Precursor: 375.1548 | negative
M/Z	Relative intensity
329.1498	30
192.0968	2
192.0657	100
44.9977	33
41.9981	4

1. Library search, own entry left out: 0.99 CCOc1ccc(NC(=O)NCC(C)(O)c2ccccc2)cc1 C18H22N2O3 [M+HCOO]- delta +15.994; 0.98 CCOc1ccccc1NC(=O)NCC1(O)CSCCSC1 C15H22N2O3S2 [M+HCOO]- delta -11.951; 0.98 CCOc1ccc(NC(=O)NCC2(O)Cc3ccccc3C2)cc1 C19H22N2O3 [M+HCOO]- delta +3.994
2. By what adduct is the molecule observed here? [M+HCOO]-
3. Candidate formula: C18H22N2O4
4. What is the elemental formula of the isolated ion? C19H23N2O6-
5. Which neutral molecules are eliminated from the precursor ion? CH2O2 (formic acid from the adduct) to 329.1498
6. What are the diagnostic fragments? 41.9981 = cyanate
7. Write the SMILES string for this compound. CCOc1ccc(NC(=O)NCC2(O)CCCc3occc32)cc1
8. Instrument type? Orbitrap ID-X
9. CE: 20% (normalized)
